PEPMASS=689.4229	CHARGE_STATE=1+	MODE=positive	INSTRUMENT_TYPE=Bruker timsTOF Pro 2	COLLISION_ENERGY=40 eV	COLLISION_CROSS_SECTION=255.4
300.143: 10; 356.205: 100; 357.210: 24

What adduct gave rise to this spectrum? [2M+Na]+. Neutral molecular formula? C17H27N5O2. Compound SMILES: Cc1cc(NC(=O)CN(C)Cc2c(C)noc2C)n(C(C)(C)C)n1.
